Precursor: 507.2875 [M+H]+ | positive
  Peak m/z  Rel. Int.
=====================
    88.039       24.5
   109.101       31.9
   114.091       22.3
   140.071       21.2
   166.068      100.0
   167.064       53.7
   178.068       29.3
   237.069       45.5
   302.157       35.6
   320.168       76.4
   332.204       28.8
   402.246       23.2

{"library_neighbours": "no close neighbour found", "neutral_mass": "506.2814", "formula": "C27H42N2O5S", "smiles": "CC(=Cc1csc(C)n1)C1CC2OC2(C)CCCC(C)C(O)C(C)C(=O)C(C)(C)C(O)CC(=O)N1", "name": "Ixabepilone", "instrument": "Orbitrap ID-X", "collision_energy": "NCE 30"}
